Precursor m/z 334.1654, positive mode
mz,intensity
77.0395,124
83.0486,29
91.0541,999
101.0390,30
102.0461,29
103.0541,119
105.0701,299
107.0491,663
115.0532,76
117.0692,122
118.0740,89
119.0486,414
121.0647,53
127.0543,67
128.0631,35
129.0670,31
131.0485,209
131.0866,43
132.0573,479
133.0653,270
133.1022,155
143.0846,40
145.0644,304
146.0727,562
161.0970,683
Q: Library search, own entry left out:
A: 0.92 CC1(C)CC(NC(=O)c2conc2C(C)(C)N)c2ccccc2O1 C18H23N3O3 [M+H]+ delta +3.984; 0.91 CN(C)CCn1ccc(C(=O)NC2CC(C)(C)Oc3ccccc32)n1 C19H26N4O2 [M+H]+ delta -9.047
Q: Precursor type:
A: [M+H]+
Q: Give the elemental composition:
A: C18H23NO5
Q: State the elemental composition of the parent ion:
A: C18H24NO5+
Q: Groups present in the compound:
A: amide, alcohol, benzene ring
Q: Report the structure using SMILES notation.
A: CC1(C)CC(NC(=O)C2=CC(O)C(O)C(O)C2)c2ccccc2O1
Q: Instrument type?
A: Bruker timsTOF Pro 2
Q: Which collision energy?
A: 60 eV
Q: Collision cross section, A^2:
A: 267.1
